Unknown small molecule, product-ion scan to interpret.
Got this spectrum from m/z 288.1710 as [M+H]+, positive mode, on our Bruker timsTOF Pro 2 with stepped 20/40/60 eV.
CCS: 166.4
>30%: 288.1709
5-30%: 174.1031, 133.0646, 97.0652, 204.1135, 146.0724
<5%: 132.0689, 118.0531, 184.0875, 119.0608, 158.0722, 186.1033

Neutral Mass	287.1634
Precursor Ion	C16H22N3O2+
Fragments	204.1135 C11H14N3O+, 184.0875 C11H10N3+, 174.1031 C10H12N3+, 146.0724 C8H8N3+, 119.0608 C7H7N2+, 118.0531 C7H6N2+, 97.0652 C6H9O+
Formula	C16H21N3O2
Rdbe	8
Groups	aniline nitrogen; benzene ring; morpholine; imidazole
Smiles	CC1CN(c2nc3ccccc3[nH]2)CC2(CCCOC2)O1
